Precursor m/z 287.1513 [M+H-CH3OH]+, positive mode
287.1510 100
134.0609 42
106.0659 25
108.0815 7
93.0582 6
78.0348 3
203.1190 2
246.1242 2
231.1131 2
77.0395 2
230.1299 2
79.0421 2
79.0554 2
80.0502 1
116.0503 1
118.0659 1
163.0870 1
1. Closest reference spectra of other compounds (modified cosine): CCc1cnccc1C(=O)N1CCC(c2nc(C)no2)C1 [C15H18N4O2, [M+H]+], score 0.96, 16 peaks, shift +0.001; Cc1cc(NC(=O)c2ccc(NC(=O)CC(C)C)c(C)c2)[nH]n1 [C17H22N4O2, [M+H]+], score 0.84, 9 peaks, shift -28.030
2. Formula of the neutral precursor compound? C16H22N4O3
3. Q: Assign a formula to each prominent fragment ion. 134.0609 C8H8NO+; 108.0815 C7H10N+; 106.0659 C7H8N+; 93.0582 C6H7N+
4. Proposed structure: COC(=O)c1oc(C(C)N2CCC(c3nnc[nH]3)CC2)cc1C
5. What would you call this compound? methyl 3-methyl-5-{1-[4-(4H-1,2,4-triazol-3-yl)piperidin-1-yl]ethyl}furan-2-carboxylate
6. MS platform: Bruker timsTOF Pro 2
7. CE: 20/40/60 eV combined
8. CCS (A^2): 170.6
